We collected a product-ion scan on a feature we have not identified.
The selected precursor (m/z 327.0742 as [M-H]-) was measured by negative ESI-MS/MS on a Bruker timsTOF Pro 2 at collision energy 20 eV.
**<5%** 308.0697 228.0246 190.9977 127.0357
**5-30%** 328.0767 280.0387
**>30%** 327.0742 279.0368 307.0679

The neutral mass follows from [M-H]- as 327.0742 + 1.0073 = 328.0815 Da.
Candidate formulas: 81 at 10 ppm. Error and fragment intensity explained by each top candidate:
C12H13FN4O6 -1.3 ppm, 91%
C7H13F5N4O5 +2.6 ppm, 91%
C13H14F2N4O2S +2.8 ppm, 91%
Fragment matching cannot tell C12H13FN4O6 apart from C13H14F2N4O2S; the correct formula is C13H14F2N4O2S (+2.8 ppm, RDBE 8).
Annotated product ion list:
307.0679 C13H12FN4O2S-, loss of hydrogen fluoride (FH)
279.0368 C11H8FN4O2S-, loss of C2H5F
Structure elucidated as Cc1cc(S(=O)(=O)Nc2nc3n(n2)CCCC3)c(F)cc1F; its formula is C13H14F2N4O2S.
